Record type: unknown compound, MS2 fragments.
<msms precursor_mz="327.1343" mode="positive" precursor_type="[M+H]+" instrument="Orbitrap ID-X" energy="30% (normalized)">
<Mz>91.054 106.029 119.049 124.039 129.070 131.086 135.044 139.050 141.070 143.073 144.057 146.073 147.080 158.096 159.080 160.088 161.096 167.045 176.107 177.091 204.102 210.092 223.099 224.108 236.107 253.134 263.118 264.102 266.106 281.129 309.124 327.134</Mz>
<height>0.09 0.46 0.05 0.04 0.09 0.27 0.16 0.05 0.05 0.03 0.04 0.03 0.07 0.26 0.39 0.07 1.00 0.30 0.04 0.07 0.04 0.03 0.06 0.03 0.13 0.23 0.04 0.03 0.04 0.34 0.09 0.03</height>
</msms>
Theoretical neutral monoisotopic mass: 326.1267. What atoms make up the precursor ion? C18H19N2O4+. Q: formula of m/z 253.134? C16H17N2O+. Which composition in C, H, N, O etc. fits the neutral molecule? C18H18N2O4. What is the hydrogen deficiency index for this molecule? 11. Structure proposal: COc1ccc(C(NC(=O)c2cc(C(=O)O)ccn2)C2CC2)cc1.
